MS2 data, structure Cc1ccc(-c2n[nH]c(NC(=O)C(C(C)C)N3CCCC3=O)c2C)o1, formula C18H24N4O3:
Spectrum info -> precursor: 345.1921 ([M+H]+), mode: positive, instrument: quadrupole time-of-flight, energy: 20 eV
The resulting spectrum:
**Low (0-5%)** 345.193 [C18H25N4O3+]
**Mid (5-30%)** 327.182 [C18H23N4O2+]
**High (30-100%)** 140.108 [C8H14NO+]; 168.102 [C9H14NO2+]
Ion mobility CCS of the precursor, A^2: 185.8
